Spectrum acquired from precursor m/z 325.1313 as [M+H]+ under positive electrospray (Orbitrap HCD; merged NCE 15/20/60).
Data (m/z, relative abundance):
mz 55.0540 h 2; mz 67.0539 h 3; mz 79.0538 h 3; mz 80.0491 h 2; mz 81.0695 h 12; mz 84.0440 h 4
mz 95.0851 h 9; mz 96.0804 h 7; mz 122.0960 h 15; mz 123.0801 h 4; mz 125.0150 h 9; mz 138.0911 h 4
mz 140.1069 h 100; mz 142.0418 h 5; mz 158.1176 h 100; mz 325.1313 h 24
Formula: C16H21ClN2O3
Smiles: O=C(O)CCC1CCCCN1C(=O)NCc1cccc(Cl)c1
